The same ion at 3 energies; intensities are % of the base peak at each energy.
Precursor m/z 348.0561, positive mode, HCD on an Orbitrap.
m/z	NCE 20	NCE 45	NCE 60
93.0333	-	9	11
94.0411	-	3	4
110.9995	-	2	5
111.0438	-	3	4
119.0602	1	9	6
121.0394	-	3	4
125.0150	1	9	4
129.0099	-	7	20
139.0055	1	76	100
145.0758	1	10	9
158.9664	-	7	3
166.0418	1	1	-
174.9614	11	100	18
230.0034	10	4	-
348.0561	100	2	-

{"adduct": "[M+H]+", "fragments": "174.9614 C6H4ClO2S+, 145.0758 C9H9N2+", "formula": "C16H14ClN3O2S", "smiles": "O=S(=O)(c1ccccc1Cl)N1CC(n2cnc3ccccc32)C1"}
